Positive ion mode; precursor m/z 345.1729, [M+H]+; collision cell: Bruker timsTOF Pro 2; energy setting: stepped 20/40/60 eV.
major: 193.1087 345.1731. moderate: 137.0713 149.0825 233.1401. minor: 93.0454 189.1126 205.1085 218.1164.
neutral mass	344.1649
precursor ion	C18H22FN4O2+
fragments	233.1401 C12H17N4O+, 193.1087 C9H13N4O+, 149.0825 C7H9N4+
formula	C18H21FN4O2
smiles	c1c(N2CCOCC2)ncnc1N1CCC(Oc2cccc(F)c2)C1
name	4-{6-[3-(3-fluorophenoxy)pyrrolidin-1-yl]pyrimidin-4-yl}morpholine
